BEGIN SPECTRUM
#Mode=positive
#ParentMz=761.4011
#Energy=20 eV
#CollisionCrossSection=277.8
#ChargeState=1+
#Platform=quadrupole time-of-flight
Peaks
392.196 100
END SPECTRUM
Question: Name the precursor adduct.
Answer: [2M+Na]+
Question: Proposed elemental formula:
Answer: C21H27N3O3
